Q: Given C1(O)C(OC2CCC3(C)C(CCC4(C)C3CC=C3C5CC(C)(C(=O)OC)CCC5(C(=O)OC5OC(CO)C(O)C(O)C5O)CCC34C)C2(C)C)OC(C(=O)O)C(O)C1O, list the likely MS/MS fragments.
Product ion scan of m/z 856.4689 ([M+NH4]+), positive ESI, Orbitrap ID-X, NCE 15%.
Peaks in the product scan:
Tall (30-100%) | 483.347 [C31H47O4+], 191.180 [C14H23+]
Medium (5-30%) | 180.087, 437.343 [C30H45O2+], 247.169 [C16H23O2+], 291.159 [C17H23O4+]
